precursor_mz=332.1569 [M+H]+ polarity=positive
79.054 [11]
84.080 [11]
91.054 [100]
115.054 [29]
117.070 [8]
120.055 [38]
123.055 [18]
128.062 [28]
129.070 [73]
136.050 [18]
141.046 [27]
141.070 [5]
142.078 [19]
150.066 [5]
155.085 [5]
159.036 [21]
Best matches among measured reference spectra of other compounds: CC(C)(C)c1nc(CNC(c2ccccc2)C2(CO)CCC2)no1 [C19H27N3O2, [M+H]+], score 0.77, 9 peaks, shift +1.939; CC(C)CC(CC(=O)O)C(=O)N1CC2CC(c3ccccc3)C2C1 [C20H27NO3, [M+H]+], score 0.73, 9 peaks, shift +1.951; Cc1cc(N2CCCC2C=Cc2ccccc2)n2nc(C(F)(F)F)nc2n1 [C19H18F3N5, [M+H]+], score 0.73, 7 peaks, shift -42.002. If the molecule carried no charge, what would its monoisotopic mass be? 331.1496. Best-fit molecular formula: C18H19F2N3O. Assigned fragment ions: 129.070 C10H9+, 120.055 C6H6N3+, 91.054 C7H7+. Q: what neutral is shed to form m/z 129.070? C8H11F2N3O. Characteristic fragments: 91.054 = benzyl/tropylium. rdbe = 10. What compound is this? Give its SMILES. FC(F)c1nn(C)cc1C(=O)N1CC2(CC(c3ccccc3)C2)C1. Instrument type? Orbitrap ID-X. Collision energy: NCE 60.
